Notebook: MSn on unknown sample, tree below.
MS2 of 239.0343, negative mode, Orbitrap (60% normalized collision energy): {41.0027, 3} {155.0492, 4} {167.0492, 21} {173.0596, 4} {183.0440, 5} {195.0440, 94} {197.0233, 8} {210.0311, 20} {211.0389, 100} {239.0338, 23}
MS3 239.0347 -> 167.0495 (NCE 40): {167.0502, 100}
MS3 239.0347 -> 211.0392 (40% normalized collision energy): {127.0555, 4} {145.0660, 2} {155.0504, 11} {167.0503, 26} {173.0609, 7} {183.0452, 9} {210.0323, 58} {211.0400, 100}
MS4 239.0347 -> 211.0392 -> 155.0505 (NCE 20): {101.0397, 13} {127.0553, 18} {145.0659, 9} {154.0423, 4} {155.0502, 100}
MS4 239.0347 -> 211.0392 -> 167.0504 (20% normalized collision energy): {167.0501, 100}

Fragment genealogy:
C14H7O4- -(C2O3)-> C12H7O-
C14H7O4- -(CO)-> C13H7O3- -(C2O2)-> C11H7O-
C14H7O4- -(CO)-> C13H7O3- -(CO2)-> C12H7O-
Which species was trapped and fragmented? [M-H]-
Deduce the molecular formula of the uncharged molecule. C14H8O4
Into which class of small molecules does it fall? Benzenoids > Anthracenes
NP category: Polyketides > Polycyclic aromatic polyketides
Compound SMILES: O=C1c2ccccc2C(=O)c2c(O)cc(O)cc21
Compound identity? Xanthopurpurin
